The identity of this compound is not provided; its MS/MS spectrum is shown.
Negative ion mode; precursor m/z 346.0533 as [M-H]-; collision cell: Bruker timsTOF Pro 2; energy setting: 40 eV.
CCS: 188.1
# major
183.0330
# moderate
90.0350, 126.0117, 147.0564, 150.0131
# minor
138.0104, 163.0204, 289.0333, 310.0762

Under [M-H]-, neutral M equals 346.0533 + 1.0073 = 347.0606 Da.
Formula: C15H14ClN5OS, -0.5 ppm, RDBE 11 (one of 103 candidates at 10 ppm).
Working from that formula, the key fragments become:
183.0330 C8H8ClN2O-, loss of C7H5N3S
150.0131 C6H4N3S-, loss of C9H9ClN2O
147.0564 C8H7N2O-, loss of C7H6ClN3S
126.0117 C6H5ClN-, loss of C9H8N4OS
90.0350 C6H4N-, loss of C9H9ClN4OS
Possible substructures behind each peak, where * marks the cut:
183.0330 *Nc1cc(C(=O)NC)ccc1Cl
150.0131 *c1nc(-c2cccs2)n[nH]1
147.0564 *Nc1cc(C(=O)NC)ccc1*
126.0117 *Nc1cc(*)ccc1Cl
Annotation: CNC(=O)c1ccc(Cl)c(NCc2nc(-c3cccs3)n[nH]2)c1, C15H14ClN5OS
